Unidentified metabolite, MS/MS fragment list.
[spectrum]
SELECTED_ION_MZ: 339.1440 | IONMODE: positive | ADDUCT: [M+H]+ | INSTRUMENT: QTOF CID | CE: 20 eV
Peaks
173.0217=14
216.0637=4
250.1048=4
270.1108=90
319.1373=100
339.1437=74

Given [M+H]+, one obtains M = 339.1440 - 1.0073 = 338.1367 Da.
Mass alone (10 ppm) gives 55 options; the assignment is C16H17F3N4O, error +3.8 ppm, RDBE 9.
Proposed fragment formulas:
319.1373 C16H17F2N4O+, loss of hydrogen fluoride (FH)
270.1108 C14H15F3NO+, loss of C2H3N3
250.1048 C14H14F2NO+, loss of C2H4FN3
216.0637 C10H9F3NO+, loss of C6H9N3
173.0217 C8H4F3O+, loss of C8H14N4
Best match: O=C(c1ccc(C(F)F)c(F)c1)N1CCCC(Cn2cncn2)C1 [C16H17F3N4O]
